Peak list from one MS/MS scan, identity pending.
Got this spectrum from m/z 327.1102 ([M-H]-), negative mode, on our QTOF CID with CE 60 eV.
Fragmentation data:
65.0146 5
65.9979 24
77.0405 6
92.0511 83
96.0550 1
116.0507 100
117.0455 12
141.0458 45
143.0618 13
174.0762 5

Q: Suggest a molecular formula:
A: C16H16N4O4
Q: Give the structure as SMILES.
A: c1ccccc1-n1nc(C(=O)O)cc1C(=O)NC1CC(=O)N(C)C1
Q: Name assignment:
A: 5-[(1-methyl-5-oxopyrrolidin-3-yl)carbamoyl]-1-phenyl-1H-pyrazole-3-carboxylic acid
